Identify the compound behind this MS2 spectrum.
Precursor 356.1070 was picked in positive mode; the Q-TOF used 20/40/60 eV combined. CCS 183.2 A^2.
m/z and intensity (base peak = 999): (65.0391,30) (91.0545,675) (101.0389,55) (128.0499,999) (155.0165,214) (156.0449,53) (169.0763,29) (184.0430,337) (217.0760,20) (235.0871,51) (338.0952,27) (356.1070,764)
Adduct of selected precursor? [M+H]+. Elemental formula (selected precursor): C18H18N3O3S+. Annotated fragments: 184.0430 C8H10NO2S+; 156.0449 C10H6NO+; 155.0165 C7H7O2S+; 128.0499 C9H6N+; 91.0545 C7H7+. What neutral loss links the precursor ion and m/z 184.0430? C10H8N2O. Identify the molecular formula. C18H17N3O3S. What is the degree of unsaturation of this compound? 12. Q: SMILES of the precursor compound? CNS(=O)(=O)c1cccc(CNC(=O)c2ccc3ccccc3n2)c1. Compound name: N-{[3-(methylsulfamoyl)phenyl]methyl}quinoline-2-carboxamide.
